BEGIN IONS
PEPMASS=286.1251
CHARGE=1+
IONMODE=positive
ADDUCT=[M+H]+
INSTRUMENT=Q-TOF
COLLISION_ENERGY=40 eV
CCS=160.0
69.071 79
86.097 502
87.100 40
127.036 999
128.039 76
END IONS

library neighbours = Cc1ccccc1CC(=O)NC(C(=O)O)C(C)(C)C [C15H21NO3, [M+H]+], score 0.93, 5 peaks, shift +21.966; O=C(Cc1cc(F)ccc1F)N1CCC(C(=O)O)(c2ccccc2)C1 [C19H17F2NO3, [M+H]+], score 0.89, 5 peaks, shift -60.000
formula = C14H17F2NO3
precursor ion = C14H18F2NO3+
groups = carboxylic acid, amide, benzene ring, aryl fluoride
smiles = CCC(C)C(NC(=O)Cc1ccc(F)cc1F)C(=O)O
